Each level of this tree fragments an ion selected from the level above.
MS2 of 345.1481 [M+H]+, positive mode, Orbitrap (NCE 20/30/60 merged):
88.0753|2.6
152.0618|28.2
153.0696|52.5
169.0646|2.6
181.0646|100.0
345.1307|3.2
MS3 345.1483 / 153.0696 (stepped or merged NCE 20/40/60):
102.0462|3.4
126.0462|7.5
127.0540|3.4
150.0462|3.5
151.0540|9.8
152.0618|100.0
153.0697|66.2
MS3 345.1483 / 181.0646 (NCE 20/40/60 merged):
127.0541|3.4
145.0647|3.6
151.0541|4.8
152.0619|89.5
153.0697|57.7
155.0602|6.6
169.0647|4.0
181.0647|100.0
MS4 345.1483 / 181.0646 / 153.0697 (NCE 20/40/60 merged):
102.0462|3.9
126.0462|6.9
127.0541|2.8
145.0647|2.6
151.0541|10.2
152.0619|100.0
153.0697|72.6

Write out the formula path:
C23H21O3+, minus C11H12O3 gives C12H9+
C23H21O3+, minus C10H12O2 gives C13H9O+, minus CO gives C12H9+
1. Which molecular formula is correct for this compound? C23H20O3
2. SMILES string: c1cc(C(=O)COC(=O)c2ccccc2-c2ccccc2)ccc1CC
